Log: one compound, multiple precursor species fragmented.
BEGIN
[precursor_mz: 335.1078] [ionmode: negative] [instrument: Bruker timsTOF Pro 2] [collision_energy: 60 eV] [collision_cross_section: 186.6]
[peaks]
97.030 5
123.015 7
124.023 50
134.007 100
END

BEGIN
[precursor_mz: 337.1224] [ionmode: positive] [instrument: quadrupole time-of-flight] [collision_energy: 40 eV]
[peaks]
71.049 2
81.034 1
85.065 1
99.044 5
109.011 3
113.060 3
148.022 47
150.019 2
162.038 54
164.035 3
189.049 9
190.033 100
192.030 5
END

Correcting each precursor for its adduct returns 336.1151 from 335.1078 as [M-H]-; 336.1151 from 337.1224 as [M+H]+.
What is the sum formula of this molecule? C16H20N2O4S
Interpreted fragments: from the [M-H]- precursor, 134.007 C7H4NS-, 97.030 C5H5O2-
Give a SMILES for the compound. COCC(C)(CC(=O)O)NC(=O)CCc1nc2ccccc2s1
